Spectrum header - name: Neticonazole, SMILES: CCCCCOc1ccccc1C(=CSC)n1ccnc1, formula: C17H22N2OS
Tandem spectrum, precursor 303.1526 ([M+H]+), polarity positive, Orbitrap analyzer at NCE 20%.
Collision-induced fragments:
over 30%:
69.0446, 165.0369, 303.1526
5 to 30%:
61.0106, 71.0854, 137.0420, 187.1117
up to 5%:
43.0543
